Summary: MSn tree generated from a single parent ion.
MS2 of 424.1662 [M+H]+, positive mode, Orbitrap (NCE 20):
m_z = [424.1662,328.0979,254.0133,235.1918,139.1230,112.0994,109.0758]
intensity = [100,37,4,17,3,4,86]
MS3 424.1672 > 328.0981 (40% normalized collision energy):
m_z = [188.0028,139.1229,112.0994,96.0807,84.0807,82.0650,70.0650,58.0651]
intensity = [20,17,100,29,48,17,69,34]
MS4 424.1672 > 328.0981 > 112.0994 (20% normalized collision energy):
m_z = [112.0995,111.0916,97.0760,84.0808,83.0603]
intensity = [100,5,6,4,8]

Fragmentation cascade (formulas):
C20H28Cl2N5O+ -(C5H8N2)-> C15H20Cl2N3O+ -(C9H8Cl2NO)-> C6H12N2+
1. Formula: C20H27Cl2N5O
2. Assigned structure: CCn1ccnc1CN1CCCN(C(C)C(=O)Nc2cccc(Cl)c2Cl)CC1
